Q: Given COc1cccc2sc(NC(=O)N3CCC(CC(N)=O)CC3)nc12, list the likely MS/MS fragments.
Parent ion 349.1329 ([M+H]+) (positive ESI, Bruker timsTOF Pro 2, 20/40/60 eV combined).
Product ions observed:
mz_array = np.array([81.0709,82.0660,126.0921,143.1187,152.0712,169.0978,191.9994,207.0233])
intensity_array = np.array([3,9,18,48,3,3,38,100])
annotation = ["C6H9+","C5H8N+","C7H12NO+","C7H15N2O+","C8H10NO2+","C8H13N2O2+","C8H4N2O2S+","C9H7N2O2S+"]
Ion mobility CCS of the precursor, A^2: 182.1
